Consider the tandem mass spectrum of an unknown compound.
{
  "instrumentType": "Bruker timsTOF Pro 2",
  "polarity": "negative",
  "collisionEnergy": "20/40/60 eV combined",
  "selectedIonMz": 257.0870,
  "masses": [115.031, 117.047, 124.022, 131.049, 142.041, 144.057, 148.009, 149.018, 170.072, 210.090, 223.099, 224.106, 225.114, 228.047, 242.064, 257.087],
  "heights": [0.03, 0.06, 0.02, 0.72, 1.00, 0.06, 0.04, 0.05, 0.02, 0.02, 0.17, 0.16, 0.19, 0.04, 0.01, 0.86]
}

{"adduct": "[M-H]-", "formula": "C13H14N4S", "smiles": "CCc1nc(CNc2nc3ccccc3[nH]2)cs1"}
